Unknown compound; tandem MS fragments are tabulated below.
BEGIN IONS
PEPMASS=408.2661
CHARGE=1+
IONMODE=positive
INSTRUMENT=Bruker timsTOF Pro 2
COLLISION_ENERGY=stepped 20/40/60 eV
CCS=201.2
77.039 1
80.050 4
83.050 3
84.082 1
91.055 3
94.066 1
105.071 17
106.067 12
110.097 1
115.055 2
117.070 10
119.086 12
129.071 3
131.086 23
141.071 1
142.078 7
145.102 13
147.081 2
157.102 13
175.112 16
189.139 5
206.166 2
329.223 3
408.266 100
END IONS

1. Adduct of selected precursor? [M+H]+
2. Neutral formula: C25H33N3O2
3. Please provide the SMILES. Cc1ccccc1C1(C(=O)NC2CCN(C(C)c3ccncc3)CC2)CCOCC1
